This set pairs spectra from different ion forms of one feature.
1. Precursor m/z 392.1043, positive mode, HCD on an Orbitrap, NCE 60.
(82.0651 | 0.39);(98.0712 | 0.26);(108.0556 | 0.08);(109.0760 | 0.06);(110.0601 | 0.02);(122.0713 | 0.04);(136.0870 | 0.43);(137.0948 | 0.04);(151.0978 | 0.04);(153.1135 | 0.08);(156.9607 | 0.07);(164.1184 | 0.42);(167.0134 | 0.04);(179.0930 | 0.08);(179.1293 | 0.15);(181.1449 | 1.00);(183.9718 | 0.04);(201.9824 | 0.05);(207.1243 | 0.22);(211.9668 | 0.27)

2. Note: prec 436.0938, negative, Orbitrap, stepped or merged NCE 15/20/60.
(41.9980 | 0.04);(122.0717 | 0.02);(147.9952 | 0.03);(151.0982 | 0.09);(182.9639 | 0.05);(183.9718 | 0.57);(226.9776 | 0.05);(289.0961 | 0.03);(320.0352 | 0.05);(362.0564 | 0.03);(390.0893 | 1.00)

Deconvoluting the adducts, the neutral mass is 391.0970 from 392.1043 as [M+H]+, 391.0956 from 436.0938 as [M+HCOO]-.
Formula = C18H19Cl2N5O
Fragments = from the [M+HCOO]- precursor, 390.0893 C18H18Cl2N5O-; 226.9776 C9H5Cl2N2O-; 183.9718 C8H4Cl2N-; 151.0982 C7H11N4-; 41.9980 CNO-
Smiles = CCn1cnnc1C1CCN(C(=O)c2cc3c(Cl)c(Cl)ccc3[nH]2)CC1
Name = 4,5-dichloro-2-[4-(4-ethyl-4H-1,2,4-triazol-3-yl)piperidine-1-carbonyl]-1H-indole
